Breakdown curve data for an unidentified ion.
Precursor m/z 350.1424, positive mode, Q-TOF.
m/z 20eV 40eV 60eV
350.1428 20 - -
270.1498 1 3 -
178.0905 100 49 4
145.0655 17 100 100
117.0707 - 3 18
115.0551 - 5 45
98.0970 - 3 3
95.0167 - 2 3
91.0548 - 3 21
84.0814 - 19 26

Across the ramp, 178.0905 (C7H16NO2S+) is the base peak at the low end and 145.0655 (C10H9O+) at the high end.
{"adduct": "[M+H]+", "fragments": "178.0905 C7H16NO2S+, 145.0655 C10H9O+, 117.0707 C9H9+, 115.0551 C9H7+, 91.0548 C7H7+, 84.0814 C5H10N+", "formula": "C18H23NO4S", "smiles": "Cc1ccc2c(CC(=O)N3CCCCC3CS(C)(=O)=O)coc2c1"}
